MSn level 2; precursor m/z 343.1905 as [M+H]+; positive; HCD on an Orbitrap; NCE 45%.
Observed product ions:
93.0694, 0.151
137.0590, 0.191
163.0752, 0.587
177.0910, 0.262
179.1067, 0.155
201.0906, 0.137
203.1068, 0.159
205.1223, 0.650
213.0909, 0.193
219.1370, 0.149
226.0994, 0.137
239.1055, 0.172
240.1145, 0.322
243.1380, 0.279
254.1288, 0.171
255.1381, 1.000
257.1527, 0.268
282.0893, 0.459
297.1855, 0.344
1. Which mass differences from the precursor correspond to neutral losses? C4H8O2 (C4H8O2) to 255.1381
2. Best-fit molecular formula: C21H26O4
3. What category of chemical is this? Lipids and lipid-like molecules > Steroids and steroid derivatives
4. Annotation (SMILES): C1CC2=C(COC2=O)C2CCc3c(OC)c(C(C)C)cc(O)c3C12C
5. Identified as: Neotriptophenolide
6. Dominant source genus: Tripterygium
